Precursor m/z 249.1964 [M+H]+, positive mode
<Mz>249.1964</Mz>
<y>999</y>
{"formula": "C15H24N2O", "instrument": "Orbitrap ID-X", "collision_energy": "20% (normalized)"}
